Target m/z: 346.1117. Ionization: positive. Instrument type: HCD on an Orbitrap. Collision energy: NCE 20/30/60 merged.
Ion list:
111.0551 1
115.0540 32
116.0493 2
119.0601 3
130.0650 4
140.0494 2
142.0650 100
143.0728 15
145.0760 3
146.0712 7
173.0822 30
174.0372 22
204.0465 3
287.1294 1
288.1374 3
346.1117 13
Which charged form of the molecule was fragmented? [M+H]+. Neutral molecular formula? C19H15N5S. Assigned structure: Cn1c2ccccc2n2c(SCc3cnc4ccccc4c3)nnc12.
